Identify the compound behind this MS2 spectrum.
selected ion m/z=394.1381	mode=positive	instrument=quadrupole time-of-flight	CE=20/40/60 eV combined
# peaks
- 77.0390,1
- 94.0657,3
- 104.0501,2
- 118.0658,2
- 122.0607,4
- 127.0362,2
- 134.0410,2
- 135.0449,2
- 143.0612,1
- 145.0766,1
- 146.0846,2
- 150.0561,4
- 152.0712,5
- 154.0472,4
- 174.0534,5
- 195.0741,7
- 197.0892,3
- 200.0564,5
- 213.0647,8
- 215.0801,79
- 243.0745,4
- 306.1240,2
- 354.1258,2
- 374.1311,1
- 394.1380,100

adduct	[M+H]+
fragments	215.0801 C10H10F3N2+; 200.0564 C9H7F3N2+; 174.0534 C8H7F3N+
formula	C19H18F3N3O3
rdbe	11
groups	amide; benzene ring; pyrimidine; trifluoromethyl
smiles	Cc1nc2c(c(C(F)(F)F)n1)CC(C(=O)Nc1cc3c(cc1C)OCO3)CC2
